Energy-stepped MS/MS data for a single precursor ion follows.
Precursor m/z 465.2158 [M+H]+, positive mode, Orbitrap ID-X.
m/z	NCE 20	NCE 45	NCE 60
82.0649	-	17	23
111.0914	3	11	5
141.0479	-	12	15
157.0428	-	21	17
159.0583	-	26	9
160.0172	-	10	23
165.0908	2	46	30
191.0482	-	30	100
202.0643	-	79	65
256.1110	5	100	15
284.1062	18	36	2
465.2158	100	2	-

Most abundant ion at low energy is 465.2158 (C22H33N4O5S+); at high energy it is 191.0482 (C6H11N2O3S+).
Fragments	284.1062 C12H18N3O3S+, 256.1110 C11H18N3O2S+, 202.0643 C7H12N3O2S+, 191.0482 C6H11N2O3S+, 165.0908 C10H13O2+, 160.0172 C4H6N3O2S+, 159.0583 C6H11N2OS+, 157.0428 C6H9N2OS+
Formula	C22H32N4O5S
Smiles	COc1ccc(CCNC(=O)C2CCN(S(=O)(=O)c3cn(C(C)C)cn3)CC2)cc1OC
Name	N-[2-(3,4-DIMETHOXYPHENYL)ETHYL]-1-{[1-(PROPAN-2-YL)-1H-IMIDAZOL-4-YL]SULFONYL}PIPERIDINE-4-CARBOXAMIDE
